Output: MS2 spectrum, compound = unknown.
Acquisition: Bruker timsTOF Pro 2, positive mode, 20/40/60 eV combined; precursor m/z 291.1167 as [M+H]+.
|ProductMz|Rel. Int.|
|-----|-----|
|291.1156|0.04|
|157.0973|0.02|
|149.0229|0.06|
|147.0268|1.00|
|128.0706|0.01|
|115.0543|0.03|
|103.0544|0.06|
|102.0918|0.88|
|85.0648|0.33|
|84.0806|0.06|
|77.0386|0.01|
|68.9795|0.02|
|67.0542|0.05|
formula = C15H18N2O2S
name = 1-[(1-benzothiophen-3-yl)methyl]-3-[(oxolan-2-yl)methyl]urea
smiles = O=C(NCc1csc2ccccc12)NCC1CCCO1
